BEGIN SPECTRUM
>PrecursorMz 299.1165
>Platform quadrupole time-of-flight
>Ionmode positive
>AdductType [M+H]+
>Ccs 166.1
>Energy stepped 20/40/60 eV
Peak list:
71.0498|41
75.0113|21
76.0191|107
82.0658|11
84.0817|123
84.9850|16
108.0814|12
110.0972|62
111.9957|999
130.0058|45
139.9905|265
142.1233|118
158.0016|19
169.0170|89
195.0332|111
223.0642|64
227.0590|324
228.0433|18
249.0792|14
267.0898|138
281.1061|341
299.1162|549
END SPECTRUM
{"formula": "C14H19ClN2O3", "smiles": "COCC1CN(C(=O)c2ccc(Cl)cn2)CC(C)(C)O1"}
